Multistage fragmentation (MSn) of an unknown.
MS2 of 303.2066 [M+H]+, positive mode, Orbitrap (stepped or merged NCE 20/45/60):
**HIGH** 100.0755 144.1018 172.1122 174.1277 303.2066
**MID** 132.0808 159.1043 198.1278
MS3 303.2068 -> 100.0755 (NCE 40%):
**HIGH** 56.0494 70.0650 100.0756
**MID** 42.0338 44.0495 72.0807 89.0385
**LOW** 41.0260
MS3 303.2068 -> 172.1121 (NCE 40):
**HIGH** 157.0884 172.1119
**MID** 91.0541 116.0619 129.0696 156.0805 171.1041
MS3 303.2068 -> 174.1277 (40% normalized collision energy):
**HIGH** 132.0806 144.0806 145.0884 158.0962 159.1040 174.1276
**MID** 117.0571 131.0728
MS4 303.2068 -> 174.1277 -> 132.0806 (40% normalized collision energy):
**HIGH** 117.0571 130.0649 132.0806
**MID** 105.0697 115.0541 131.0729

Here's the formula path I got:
C18H27N2O2+ -(C13H17NO)-> C5H10NO+
C18H27N2O2+ -(C6H13NO2)-> C12H14N+
C18H27N2O2+ -(C6H11NO2)-> C12H16N+ -(C3H6)-> C9H10N+
1. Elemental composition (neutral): C18H26N2O2
2. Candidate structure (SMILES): Cc1ccc2c(c1)c(C)c(C)n2CC(O)CN1CCOCC1
